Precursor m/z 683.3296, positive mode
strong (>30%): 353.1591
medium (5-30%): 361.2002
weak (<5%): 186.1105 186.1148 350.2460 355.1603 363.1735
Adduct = [2M+Na]+
Formula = C17H22N4O3
Rdbe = 9
Smiles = COc1cccc(-n2nnc(C(=O)N3CC(C)OC(C)C3)c2C)c1
Instrument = Bruker timsTOF Pro 2
Collision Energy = 40 eV
Ccs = 272.1
